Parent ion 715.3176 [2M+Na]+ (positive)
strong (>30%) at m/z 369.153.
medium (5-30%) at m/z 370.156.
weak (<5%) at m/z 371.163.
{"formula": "C17H22N4O4", "fragments": "369.153 C17H22N4NaO4+", "instrument": "Bruker timsTOF Pro 2", "collision_energy": "40 eV", "ccs": "251.9"}
